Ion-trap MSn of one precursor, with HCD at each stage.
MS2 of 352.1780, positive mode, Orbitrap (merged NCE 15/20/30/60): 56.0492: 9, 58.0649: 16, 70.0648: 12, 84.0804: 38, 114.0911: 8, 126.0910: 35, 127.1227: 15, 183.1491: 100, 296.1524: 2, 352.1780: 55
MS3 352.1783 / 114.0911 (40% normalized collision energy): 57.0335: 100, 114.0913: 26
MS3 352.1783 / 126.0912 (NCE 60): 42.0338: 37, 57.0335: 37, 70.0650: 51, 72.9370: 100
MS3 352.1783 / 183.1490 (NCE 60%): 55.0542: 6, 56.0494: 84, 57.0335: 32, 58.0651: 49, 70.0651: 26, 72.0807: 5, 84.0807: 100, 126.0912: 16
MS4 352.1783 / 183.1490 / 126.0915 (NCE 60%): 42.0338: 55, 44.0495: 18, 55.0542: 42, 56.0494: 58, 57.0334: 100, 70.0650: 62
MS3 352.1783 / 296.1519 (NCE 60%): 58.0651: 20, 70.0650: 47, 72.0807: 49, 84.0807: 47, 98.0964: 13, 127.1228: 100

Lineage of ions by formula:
C18H27ClN3O2+, minus C12H15ClN2O gives C6H12NO+
C18H27ClN3O2+, minus C11H15ClN2O gives C7H12NO+
C18H27ClN3O2+, minus C8H8ClNO gives C10H19N2O+, minus C3H7N gives C7H12NO+
C18H27ClN3O2+, minus C3H4O gives C15H23ClN3O+
ADDUCT	[M+H]+
FORMULA	C18H26ClN3O2
SMILES	CCC(=O)N1CCCN(C(C)C(=O)Nc2cccc(Cl)c2C)CC1
